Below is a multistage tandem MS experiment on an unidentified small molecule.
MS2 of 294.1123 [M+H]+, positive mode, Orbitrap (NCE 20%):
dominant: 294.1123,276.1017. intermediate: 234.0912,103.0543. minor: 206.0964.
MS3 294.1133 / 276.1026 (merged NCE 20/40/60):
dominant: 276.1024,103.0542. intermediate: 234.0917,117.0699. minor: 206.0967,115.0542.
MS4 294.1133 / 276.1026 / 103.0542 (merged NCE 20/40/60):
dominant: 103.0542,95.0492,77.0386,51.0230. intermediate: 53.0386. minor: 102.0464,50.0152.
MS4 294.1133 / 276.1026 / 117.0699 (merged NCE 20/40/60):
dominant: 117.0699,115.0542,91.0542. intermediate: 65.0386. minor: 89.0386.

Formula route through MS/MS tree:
C18H16NO3+, minus H2O gives C18H14NO2+
Formula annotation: C18H15NO3
What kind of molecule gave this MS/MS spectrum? Organoheterocyclic compounds > Azoles > Oxazoles
Any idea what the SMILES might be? O=C(O)CCc1nc(-c2ccccc2)c(-c2ccccc2)o1
Compound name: oxaprozin
